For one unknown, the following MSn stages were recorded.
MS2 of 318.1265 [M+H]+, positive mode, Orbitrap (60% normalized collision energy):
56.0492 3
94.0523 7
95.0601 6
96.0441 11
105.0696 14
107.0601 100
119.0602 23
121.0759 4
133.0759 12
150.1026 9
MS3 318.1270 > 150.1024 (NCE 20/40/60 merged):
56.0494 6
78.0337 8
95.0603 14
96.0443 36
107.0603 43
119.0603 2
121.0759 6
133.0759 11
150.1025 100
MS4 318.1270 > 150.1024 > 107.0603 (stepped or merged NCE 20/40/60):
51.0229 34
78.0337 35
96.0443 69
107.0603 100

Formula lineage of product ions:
C16H20N3O2S+ -(C8H8O2S)-> C8H12N3+ -(C2H5N)-> C6H7N2+
What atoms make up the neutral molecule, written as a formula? C16H19N3O2S. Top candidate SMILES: C(Cc1ccccc1)S(=O)(=O)NC1CN(c2ccccn2)C1.
